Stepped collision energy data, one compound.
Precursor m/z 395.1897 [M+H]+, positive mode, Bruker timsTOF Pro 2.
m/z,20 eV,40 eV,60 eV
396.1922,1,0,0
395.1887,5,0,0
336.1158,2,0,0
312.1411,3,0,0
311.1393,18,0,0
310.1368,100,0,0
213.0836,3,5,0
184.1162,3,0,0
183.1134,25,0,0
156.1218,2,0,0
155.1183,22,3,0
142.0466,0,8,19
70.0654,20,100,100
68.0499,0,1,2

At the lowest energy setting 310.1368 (C15H18F2N3O2+) is the base peak; at the highest, 70.0654 (C4H8N+) is.
FRAGMENTS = 310.1368 C15H18F2N3O2+, 183.1134 C9H15N2O2+, 155.1183 C8H15N2O+, 142.0466 C7H6F2N+, 70.0654 C4H8N+
FORMULA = C19H24F2N4O3
NAME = (2S)-N2-[1-(2,6-difluorophenyl)-2-oxopyrrolidin-3-yl]-N1-(propan-2-yl)pyrrolidine-1,2-dicarboxamide
SMILES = CC(C)NC(=O)N1CCCC1C(=O)NC1CCN(c2c(F)cccc2F)C1=O
